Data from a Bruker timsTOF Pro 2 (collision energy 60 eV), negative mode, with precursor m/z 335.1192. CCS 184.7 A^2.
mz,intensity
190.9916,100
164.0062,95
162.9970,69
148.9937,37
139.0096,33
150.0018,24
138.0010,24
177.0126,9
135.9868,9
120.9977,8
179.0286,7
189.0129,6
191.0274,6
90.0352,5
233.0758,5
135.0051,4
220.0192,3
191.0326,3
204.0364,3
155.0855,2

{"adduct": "[M-H]-", "formula": "C15H20N4O3S", "groups": "amide, methoxy, urea, benzene ring, thiazole", "smiles": "CCCCC(NC(N)=O)C(=O)Nc1nc2c(OC)cccc2s1"}
